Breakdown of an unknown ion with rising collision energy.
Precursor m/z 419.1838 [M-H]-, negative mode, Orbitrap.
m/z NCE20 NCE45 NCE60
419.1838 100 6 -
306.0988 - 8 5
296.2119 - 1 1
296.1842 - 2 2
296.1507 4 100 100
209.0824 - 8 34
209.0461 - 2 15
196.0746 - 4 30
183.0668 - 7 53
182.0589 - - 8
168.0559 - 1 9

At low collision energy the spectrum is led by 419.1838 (C22H23N6O3-); at high energy, 296.1507 (C16H18N5O-) takes over.
1. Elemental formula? C22H24N6O3
2. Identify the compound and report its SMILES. Nc1c(C(=O)NCc2ccco2)c2nc3ccccc3nc2n1CCN1CCOCC1
